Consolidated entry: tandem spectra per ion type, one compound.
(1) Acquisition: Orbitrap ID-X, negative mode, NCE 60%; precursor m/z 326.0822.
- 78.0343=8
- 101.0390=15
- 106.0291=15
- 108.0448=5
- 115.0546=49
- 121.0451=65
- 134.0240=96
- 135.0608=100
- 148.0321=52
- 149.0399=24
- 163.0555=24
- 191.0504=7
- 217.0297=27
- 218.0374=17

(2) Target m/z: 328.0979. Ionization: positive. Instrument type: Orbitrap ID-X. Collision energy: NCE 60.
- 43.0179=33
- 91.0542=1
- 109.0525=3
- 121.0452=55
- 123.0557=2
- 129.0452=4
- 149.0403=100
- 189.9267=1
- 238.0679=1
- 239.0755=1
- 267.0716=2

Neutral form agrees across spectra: 327.0895 from 326.0822 as [M-H]-, 327.0906 from 328.0979 as [M+H]+.
{"formula": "C18H14FNO4", "fragments": "from the [M-H]- precursor, 135.0608 C9H8F-; 134.0240 C7H4NO2-; 121.0451 C8H6F-; 106.0291 C6H4NO-; 78.0343 C5H4N-", "smiles": "CC(=O)C1=C(O)C(=O)N(c2ccc(O)cc2)C1c1cccc(F)c1"}
